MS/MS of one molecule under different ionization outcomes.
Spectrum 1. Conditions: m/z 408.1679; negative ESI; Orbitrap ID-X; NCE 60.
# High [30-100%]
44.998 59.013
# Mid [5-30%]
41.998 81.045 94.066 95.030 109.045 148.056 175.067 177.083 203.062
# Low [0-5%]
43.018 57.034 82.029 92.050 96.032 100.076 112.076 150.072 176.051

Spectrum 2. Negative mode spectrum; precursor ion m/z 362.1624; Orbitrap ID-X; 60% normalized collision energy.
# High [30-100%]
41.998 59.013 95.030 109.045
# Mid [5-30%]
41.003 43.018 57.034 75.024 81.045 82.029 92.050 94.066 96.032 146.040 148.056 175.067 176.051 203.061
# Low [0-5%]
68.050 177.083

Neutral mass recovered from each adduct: 363.1697 from 408.1679 as [M+HCOO]-; 363.1697 from 362.1624 as [M-H]-.
Formula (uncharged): C17H22FN5O3. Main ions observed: from the [M-H]- precursor, 109.045 C7H6F-; 95.030 C6H4F-; 81.045 C4H5N2-; 59.013 C2H3O2-; 41.998 CNO-. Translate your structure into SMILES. Cc1c(NC(=O)N2CC(C)OC(CO)C2)nnn1Cc1cccc(F)c1.
